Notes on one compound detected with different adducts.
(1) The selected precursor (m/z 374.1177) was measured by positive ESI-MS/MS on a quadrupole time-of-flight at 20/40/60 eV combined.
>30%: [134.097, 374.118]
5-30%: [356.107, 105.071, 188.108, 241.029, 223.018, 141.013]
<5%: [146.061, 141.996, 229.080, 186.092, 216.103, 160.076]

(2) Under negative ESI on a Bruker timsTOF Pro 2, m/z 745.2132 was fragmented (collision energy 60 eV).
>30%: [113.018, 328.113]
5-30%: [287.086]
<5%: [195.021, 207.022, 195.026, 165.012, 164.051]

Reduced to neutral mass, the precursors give 373.1104 from 374.1177 as [M+H]+; 373.1102 from 745.2132 as [2M-H]-.
{"formula": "C18H19N3O4S", "fragments": "from the [M+H]+ precursor, 356.107 C18H18N3O3S+, 188.108 C12H14NO+, 141.013 C5H5N2OS+, 134.097 C9H12N+, 105.071 C8H9+", "smiles": "Cc1cccc(N2CC(C(=O)NCc3nc(C(=O)O)cs3)CC2=O)c1C", "name": "2-({[1-(2,3-dimethylphenyl)-5-oxopyrrolidin-3-yl]formamido}methyl)-1,3-thiazole-4-carboxylic acid"}
